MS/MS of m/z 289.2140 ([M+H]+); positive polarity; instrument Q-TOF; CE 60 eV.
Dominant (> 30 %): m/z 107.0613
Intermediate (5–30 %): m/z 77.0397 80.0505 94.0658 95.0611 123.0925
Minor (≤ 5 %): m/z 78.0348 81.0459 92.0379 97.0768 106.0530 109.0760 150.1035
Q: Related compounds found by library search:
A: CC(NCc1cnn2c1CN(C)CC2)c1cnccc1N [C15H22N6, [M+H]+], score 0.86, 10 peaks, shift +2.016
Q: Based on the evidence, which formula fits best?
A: C15H24N6
Q: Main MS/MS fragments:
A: 107.0613 C6H7N2+, 95.0611 C5H7N2+, 80.0505 C5H6N+
Q: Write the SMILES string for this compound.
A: c1cn(CC)c(C(C)NCc2cnn3c2CN(C)CC3)n1
